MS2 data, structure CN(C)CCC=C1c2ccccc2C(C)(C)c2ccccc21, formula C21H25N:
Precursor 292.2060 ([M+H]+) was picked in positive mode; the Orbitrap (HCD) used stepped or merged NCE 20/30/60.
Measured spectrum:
strong (>30%): 217.1017 [C17H13+] 232.1251 [C18H16+] 247.1484 [C19H19+] 292.2063 [C21H26N+]
medium (5-30%): 58.0652 [C3H8N+] 84.0808 [C5H10N+] 91.0542 105.0700 [C8H9+] 117.0700 [C9H9+] 176.1436 [C12H18N+] 191.0859 [C15H11+] 192.0937 [C15H12+] 205.1016 [C16H13+] 206.1095 [C16H14+] 231.1174 [C18H15+]
